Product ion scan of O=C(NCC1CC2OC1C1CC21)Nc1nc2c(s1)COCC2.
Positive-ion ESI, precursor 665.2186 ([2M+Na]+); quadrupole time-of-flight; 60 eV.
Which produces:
**+++ (>30%)** 179.026 [C6H8N2NaOS+] 188.068 [C9H11NNaO2+] 344.104 [C15H19N3NaO3S+]
**++ (5-30%)** 162.089 [C8H13NNaO+]
CCS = 272.0
